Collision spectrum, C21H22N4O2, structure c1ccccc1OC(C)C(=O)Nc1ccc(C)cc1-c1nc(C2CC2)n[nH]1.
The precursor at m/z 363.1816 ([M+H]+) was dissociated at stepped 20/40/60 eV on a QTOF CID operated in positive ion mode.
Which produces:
77.038 43 <C6H5+>
93.070 18 <C7H9+>
121.065 46 <C8H9O+>
214.121 16 <C14H16NO+>
215.130 79 <C12H15N4+>
241.145 100 <C14H17N4+>
251.130 17 <C15H15N4+>
363.182 85 <C21H23N4O2+>
